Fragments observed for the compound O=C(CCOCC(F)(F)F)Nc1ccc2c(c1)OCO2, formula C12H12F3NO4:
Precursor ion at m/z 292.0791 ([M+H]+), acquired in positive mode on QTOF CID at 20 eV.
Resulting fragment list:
 Product m/z    Rel. Int.        label
    113.0213            6     C3H4F3O+
    136.0398           17     C7H6NO2+
    138.0554          100     C7H8NO2+
    155.0319           21    C5H6F3O2+
    162.0555            5     C9H8NO2+
    164.0347            9     C8H6NO3+
    192.0660           27   C10H10NO3+
    292.0794           75 C12H13F3NO4+
CCS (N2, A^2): 158.1
